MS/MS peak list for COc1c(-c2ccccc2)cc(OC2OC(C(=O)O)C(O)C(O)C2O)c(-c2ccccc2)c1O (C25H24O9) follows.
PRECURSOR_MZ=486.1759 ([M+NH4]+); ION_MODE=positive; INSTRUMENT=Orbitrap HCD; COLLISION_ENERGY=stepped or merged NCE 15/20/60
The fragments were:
strong (>30%): 293.1175 [C19H17O3+]
medium (5-30%): 215.0856 [C17H11+] 233.0960 [C17H13O+] 243.0804 [C18H11O+] 261.0908 [C18H13O2+] 278.0940 [C18H14O3+]
weak (<5%): 85.0281 [C4H5O2+] 183.0440 [C12H7O2+] 205.1012
